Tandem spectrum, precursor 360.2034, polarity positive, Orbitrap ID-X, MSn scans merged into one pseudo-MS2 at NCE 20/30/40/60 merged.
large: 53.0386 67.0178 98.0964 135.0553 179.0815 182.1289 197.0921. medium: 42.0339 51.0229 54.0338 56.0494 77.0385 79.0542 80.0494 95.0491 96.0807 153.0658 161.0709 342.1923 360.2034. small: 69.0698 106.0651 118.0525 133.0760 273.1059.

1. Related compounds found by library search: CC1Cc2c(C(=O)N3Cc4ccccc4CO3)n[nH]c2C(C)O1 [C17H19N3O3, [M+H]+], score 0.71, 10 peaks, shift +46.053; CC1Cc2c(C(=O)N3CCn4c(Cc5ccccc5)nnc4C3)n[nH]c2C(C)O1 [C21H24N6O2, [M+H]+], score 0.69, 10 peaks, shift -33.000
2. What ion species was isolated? [M+H]+
3. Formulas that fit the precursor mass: C18H25N5O3 (+1.1 ppm), C14H30FNO8 (+1.6 ppm), C13H25F4N5O2 (+4.7 ppm); 20 CHNOPSFCl formulas within 5 ppm
4. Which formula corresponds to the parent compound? C18H25N5O3
5. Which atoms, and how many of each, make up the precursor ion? C18H26N5O3+
6. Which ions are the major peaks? 182.1289 C9H16N3O+, 179.0815 C9H11N2O2+, 135.0553 C7H7N2O+, 67.0178 C4H3O+, 53.0386 C4H5+
7. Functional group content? amide, piperidine, pyrazole
8. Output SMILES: Cc1noc(C2(C)CCN(C(=O)c3n[nH]c4c3CC(C)OC4C)CC2)n1
